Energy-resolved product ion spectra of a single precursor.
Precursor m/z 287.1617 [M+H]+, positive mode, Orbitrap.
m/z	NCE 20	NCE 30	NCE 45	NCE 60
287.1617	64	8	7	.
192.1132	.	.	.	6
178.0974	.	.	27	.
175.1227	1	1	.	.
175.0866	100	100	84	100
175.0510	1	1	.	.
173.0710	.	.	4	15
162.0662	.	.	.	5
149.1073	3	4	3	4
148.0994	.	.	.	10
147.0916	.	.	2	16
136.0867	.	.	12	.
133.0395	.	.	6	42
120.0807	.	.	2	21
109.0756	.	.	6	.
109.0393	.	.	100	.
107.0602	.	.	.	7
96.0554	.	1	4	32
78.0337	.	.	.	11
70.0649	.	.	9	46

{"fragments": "178.0974 C9H12N3O+; 175.0866 C10H11N2O+; 173.0710 C10H9N2O+; 148.0994 C9H12N2+; 147.0916 C9H11N2+; 136.0867 C7H10N3+; 133.0395 C7H5N2O+; 96.0554 C4H6N3+", "formula": "C14H18N6O", "smiles": "c1nn(C)nc1CNC(=O)c1ccc(N2CCCC2)nc1"}
